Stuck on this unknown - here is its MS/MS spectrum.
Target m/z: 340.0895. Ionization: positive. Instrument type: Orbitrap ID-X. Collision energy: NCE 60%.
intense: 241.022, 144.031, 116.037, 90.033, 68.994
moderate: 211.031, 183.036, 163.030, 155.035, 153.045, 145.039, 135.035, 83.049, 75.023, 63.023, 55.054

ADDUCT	[M+H]+
NEUTRAL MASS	339.0831
PRECURSOR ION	C15H13F3N3O3+
FRAGMENTS	144.031 C8H4N2O+, 116.037 C7H4N2+, 90.033 C6H4N+, 83.049 C5H7O+, 75.023 C6H3+, 68.994 CF3+, 63.023 C5H3+, 55.054 C4H7+
FORMULA	C15H12F3N3O3
RDBE	10
GROUPS	amide, benzene ring, morpholine, trifluoromethyl
SMILES	O=C(c1cccc(-c2noc(C(F)(F)F)n2)c1)N1C2COCC1C2
